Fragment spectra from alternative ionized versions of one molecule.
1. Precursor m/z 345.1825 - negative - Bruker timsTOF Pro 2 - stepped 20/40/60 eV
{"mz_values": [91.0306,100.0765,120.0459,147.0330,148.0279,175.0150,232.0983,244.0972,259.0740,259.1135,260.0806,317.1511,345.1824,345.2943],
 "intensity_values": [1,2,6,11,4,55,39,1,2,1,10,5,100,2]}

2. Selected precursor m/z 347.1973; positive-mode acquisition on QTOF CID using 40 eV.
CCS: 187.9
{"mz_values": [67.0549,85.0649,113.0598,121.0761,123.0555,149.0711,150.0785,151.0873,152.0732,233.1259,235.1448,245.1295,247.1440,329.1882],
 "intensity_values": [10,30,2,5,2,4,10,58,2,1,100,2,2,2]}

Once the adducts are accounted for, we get 346.1898 from 345.1825 as [M-H]-; 346.1900 from 347.1973 as [M+H]+.
1. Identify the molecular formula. C19H26N2O4
2. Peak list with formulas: from the [M+H]+ precursor, 235.1448 C13H19N2O2+; 151.0873 C8H11N2O+; 150.0785 C8H10N2O+; 85.0649 C5H9O+; 67.0549 C5H7+
3. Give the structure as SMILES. CC(C)(C)C(=O)N1CCOc2ccc(NC(=O)C3CCOCC3)cc21
